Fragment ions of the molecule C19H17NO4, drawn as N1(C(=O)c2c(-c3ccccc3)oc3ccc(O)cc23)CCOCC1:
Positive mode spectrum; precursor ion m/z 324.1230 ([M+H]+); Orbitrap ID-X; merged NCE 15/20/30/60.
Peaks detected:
324.1230 <92> [C19H18NO4+]
237.0548 <100> [C15H9O3+]
209.0599 <15> [C14H9O2+]
181.0649 <41> [C13H9O+]
153.0700 <3>
114.0549 <6> [C5H8NO2+]
70.0286 <16> [C3H4NO+]
42.0339 <2> [C2H4N+]
